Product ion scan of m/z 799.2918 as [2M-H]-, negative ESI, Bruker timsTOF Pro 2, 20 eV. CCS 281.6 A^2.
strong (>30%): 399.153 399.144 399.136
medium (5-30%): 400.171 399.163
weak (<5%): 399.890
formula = C21H19F3N4O
fragments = 399.144 C21H18F3N4O-
